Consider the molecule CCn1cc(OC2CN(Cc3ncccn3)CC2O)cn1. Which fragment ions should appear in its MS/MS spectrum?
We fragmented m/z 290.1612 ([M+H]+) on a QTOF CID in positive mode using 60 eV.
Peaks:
Abundant, > 30 %	94.0529 [C5H6N2+]	122.0719 [C6H8N3+]
Less abundant, 5–30 %	80.0497 [C5H6N+]	81.0450 [C4H5N2+]	82.0652 [C5H8N+]	93.0452 [C5H5N2+]	95.0604 [C5H7N2+]	120.0558 [C6H6N3+]	160.0871 [C9H10N3+]	162.1032 [C9H12N3+]
Low abundance, ≤ 5 %	66.0339 [C4H4N+]	67.0415 [C4H5N+]	68.0493 [C4H6N+]	105.0442 [C6H5N2+]	108.0556 [C5H6N3+]	118.0650	119.0609 [C7H7N2+]	131.0607 [C8H7N2+]	133.0758 [C8H9N2+]	145.0758 [C9H9N2+]
Ion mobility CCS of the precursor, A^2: 171.0
